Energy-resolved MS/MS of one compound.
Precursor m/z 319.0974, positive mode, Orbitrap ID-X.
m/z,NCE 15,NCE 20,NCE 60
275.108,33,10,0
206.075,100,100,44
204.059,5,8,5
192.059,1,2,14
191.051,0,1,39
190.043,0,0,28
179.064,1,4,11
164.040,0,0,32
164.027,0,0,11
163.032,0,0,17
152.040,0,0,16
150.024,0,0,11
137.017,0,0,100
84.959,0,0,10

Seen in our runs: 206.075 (C10H12N3S+) tops the low-energy scan, 137.017 (C6H5N2S+) tops the high-energy scan.
{"adduct": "[M+H]+", "fragments": "275.108 C12H15N6S+; 206.075 C10H12N3S+; 192.059 C9H10N3S+; 191.051 C9H9N3S+; 190.043 C9H8N3S+; 164.040 C8H8N2S+; 164.027 C7H6N3S+; 163.032 C8H7N2S+", "formula": "C13H14N6O2S", "smiles": "c1(C(=O)O)cn(CCNc2ncnc3sc(CC)cc23)nn1"}
